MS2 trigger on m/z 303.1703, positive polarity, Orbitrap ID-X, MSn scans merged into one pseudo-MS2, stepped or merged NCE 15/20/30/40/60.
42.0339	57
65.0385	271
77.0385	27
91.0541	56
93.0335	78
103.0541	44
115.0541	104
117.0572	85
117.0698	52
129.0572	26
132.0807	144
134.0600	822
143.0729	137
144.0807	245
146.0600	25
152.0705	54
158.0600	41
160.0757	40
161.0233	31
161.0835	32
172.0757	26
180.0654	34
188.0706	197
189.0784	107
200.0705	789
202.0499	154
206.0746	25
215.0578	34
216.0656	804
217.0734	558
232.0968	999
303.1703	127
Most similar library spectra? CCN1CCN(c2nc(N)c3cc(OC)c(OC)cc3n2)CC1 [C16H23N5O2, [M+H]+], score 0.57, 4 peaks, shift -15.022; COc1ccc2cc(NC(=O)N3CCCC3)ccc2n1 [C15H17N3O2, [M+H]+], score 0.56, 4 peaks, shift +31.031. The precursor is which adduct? [M+H]+. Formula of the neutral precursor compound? C17H22N2O3. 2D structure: COc1ccc(OC)c2c(=O)c(CN3CCCC3)c(C)[nH]c12.
